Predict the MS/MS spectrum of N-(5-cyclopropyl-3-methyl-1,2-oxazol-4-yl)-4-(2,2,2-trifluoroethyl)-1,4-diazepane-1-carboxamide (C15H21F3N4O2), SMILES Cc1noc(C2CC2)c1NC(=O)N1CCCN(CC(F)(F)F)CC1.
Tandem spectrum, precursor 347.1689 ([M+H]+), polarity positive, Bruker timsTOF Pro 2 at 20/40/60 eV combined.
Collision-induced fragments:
m/z | rel_int
:--- | :---
98.0847 | 7
112.0378 | 6
126.0534 | 8
140.0690 | 16
180.0880 | 8
181.0623 | 85
183.1114 | 100
209.0905 | 47
